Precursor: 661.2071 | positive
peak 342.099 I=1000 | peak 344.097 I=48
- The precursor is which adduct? [2M+Na]+
- What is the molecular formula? C16H18ClN3O2
- What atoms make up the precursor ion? C32H36Cl2N6NaO4+
- Instrument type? Bruker timsTOF Pro 2
- Energy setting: 20 eV
- CCS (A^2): 261.6
